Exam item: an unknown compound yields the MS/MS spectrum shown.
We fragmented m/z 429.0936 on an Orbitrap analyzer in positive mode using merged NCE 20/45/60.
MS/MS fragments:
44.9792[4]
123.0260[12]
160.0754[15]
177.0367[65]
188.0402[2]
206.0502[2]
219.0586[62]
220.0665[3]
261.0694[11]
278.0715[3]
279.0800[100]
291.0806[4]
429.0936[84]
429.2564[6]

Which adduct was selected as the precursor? [M+H]+
State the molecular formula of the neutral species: C21H20N2O4S2
Please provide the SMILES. COc1ccc(-c2nc(NC(=O)CSc3ccccc3)sc2CCC(=O)O)cc1
